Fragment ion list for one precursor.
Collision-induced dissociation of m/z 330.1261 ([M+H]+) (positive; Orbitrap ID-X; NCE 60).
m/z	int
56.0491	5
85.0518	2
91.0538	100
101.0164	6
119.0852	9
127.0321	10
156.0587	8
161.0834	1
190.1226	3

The [M+H]+ assignment implies a neutral mass of 330.1261 - 1.0073 = 329.1188 Da.
Of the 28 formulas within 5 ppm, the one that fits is C17H19N3O2S (-3.0 ppm, RDBE 10).
Product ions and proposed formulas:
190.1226 C12H16NO+, loss of C5H4N2OS
156.0587 C6H10N3S+, loss of C11H10O2
127.0321 C5H7N2S+, loss of C12H13NO2
119.0852 C9H11+, loss of C8H9N3O2S
101.0164 C3H5N2S+, loss of C14H15NO2
91.0538 C7H7+, loss of C10H13N3O2S; benzyl/tropylium
56.0491 C3H6N+, loss of C14H14N2O2S
Substructure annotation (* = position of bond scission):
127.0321 *CCN(*)c1nccs1
119.0852 *C(CC)c1ccccc1
101.0164 *N(*)c1nccs1
91.0538 *C(*)c1ccccc1
It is 4-(2-phenylbutanoyl)-1-(1,3-thiazol-2-yl)piperazin-2-one, C17H19N3O2S; SMILES string CCC(C(=O)N1CCN(c2nccs2)C(=O)C1)c1ccccc1.
